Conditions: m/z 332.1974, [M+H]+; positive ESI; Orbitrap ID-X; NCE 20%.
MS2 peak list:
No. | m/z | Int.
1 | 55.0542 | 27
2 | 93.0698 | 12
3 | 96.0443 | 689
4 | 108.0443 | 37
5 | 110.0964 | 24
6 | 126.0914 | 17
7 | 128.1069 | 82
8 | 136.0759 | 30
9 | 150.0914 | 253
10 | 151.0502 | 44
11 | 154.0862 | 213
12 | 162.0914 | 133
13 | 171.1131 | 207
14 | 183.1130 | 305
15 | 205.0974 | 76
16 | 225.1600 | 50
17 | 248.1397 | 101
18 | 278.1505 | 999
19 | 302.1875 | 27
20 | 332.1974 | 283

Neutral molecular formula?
C18H25N3O3
Annotate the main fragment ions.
278.1505 C14H20N3O3+; 183.1130 C9H15N2O2+; 154.0862 C8H12NO2+; 150.0914 C9H12NO+; 96.0443 C5H6NO+
Which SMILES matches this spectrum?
O=C(NCc1ccc(OCC2CC2)nc1)N1CCC2(CCO2)CC1
